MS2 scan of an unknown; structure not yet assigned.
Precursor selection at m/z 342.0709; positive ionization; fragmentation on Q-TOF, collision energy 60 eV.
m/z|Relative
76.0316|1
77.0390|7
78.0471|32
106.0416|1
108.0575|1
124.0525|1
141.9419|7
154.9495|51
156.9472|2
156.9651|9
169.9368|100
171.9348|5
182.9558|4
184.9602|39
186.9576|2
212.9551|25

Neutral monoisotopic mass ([M+H]+): 342.0709 - 1.0073 = 341.0636 Da
Allowing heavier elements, C15H20BrNO3 fits at +2.8 ppm (RDBE 6).
Assigned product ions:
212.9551 C8H6BrO2+, loss of C7H15NO
184.9602 C7H6BrO+, loss of C8H15NO2
169.9368 C6H3BrO+, loss of C9H18NO2
154.9495 C6H4Br+, loss of C9H17NO3
78.0471 C6H6+, loss of C9H15BrNO3
Give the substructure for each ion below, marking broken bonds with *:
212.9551 *C(=O)c1cc(OC)ccc1Br
184.9602 *c1cc(OC)ccc1Br
169.9368 *Oc1ccc(Br)c(*)c1
154.9495 *c1ccc(Br)c(*)c1
Thus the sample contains 2-bromo-5-methoxy-N-[(1s,3s)-3-(propan-2-yloxy)cyclobutyl]benzamide (C15H20BrNO3), drawn as COc1ccc(Br)c(C(=O)NC2CC(OC(C)C)C2)c1.
